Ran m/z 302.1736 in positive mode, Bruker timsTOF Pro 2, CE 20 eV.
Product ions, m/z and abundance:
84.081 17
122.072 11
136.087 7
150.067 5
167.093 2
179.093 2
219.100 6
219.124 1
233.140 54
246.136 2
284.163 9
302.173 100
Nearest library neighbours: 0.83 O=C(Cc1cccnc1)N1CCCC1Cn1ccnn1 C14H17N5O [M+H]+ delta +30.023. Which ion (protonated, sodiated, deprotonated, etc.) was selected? [M+H]+. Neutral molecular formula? C14H19N7O. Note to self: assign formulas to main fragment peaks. 284.163 C14H18N7+, 233.140 C12H17N4O+, 150.067 C7H8N3O+, 136.087 C7H10N3+, 122.072 C6H8N3+, 84.081 C5H10N+. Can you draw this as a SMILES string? c1(C(=O)N2CCCCC2c2nc[nH]n2)cc(C)nc(NC)n1.
